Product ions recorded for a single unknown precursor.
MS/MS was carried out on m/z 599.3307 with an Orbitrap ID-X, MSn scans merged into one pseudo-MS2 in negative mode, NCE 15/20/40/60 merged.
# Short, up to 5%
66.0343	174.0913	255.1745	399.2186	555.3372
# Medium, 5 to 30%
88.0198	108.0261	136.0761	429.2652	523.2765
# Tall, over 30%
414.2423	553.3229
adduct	[M+HCOO]-
formula	C33H44F2N2O3
groups	amide; ketone; nitrile
smiles	CC1(C)CCC2(NC(=O)C(C)(F)F)CCC3(C)C(C(=O)C=C4C5(C)C=C(C#N)C(=O)C(C)(C)C5CCC43C)C2C1
name	Omaveloxolone
